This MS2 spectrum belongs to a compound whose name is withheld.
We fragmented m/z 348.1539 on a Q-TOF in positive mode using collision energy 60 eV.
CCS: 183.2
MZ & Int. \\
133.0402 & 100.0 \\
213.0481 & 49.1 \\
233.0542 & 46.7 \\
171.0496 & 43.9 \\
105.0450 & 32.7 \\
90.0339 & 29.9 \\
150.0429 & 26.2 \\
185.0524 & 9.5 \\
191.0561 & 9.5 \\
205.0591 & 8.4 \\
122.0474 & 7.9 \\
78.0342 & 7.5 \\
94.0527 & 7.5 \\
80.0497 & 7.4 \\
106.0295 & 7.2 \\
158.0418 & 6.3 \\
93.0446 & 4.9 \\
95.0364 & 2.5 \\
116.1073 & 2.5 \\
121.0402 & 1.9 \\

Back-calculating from [M+H]+, 348.1539 - 1.0073 yields a neutral mass of 347.1466 Da.
Mass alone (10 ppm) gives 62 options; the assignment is C15H20F3N3O3, error +2.7 ppm, RDBE 6.
Fragment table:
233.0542 C9H8F3N2O2+, loss of C6H13NO
205.0591 C8H8F3N2O+, loss of C7H13NO2
191.0561 C8H8F3NO+, loss of C7H13N2O2
185.0524 C8H7F2N2O+, loss of C7H14FNO2
150.0429 C7H6N2O2+, loss of C8H15F3NO
105.0450 C6H5N2+, loss of C9H16F3NO3
90.0339 C6H4N+, loss of C9H17F3N2O3
Substructures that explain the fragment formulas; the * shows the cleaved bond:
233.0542 *C(=O)NCc1ccnc(OCC(F)(F)F)c1
205.0591 *NCc1ccnc(OCC(F)(F)F)c1
191.0561 *Cc1ccnc(OCC(F)(F)F)c1
150.0429 *Oc1cc(CNC(*)=O)ccn1
Formula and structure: C15H20F3N3O3; CCC1CN(C(=O)NCc2ccnc(OCC(F)(F)F)c2)CCO1
